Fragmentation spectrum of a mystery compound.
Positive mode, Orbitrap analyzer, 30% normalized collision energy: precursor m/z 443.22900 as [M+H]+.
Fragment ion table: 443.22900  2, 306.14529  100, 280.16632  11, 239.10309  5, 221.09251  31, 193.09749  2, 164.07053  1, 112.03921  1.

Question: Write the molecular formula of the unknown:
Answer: C23H30N4O5
Question: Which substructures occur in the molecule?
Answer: amide, methoxy, urea, benzene ring, piperidine, morpholine
Question: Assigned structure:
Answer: COc1ccc(NC(=O)N2CCC(c3nc(C(=O)N4CCOCC4)c(C)o3)CC2)c(C)c1
Question: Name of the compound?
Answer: N-(4-METHOXY-2-METHYLPHENYL)-4-[5-METHYL-4-(MORPHOLINE-4-CARBONYL)-1,3-OXAZOL-2-YL]PIPERIDINE-1-CARBOXAMIDE
